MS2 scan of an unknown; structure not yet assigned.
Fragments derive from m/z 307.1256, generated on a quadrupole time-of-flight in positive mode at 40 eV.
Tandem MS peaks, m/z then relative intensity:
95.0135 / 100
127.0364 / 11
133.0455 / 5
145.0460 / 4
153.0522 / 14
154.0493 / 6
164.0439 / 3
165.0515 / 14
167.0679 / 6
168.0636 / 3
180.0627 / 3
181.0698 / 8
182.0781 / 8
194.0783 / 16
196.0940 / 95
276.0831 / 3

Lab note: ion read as [M+H]+, so M = 307.1256 - 1.0073 = 306.1183 Da.
Accurate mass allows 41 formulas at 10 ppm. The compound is C16H16F2N2O2 (+1.1 ppm, 9 rings plus double bonds).
What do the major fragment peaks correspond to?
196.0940 C11H12F2N+, loss of C5H5NO2
194.0783 C11H10F2N+, loss of C5H7NO2
165.0515 C10H7F2+, loss of C6H10N2O2
153.0522 C9H7F2+, loss of C7H10N2O2
95.0135 C5H3O2+, loss of C11H14F2N2
The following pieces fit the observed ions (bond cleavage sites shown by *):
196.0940 *C1CCN(C)C1c1ccc(F)c(F)c1
194.0783 *C1CCN(C)C1c1ccc(F)c(F)c1
95.0135 *C(=O)c1ccoc1
The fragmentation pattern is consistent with CN1CCC(NC(=O)c2ccoc2)C1c1ccc(F)c(F)c1, formula C16H16F2N2O2.
